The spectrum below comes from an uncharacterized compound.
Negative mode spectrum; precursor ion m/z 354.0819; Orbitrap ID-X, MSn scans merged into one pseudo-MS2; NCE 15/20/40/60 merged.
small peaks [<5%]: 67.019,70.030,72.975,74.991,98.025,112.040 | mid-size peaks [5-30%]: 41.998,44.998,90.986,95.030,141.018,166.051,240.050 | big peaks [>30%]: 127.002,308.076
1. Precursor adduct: [M+HCOO]-
2. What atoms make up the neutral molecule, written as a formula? C15H16FNO3S
3. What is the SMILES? o1cccc1C(C)(O)CNC(=O)CSc1ccc(F)cc1
